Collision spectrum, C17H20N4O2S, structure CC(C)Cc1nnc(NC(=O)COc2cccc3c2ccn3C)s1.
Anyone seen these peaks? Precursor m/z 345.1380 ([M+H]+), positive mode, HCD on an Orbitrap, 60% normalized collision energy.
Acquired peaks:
(75.0008, 41), (111.0914, 29), (132.0806, 98), (147.0677, 54), (148.0756, 44), (157.0667, 93), (158.0740, 63), (160.0757, 100)
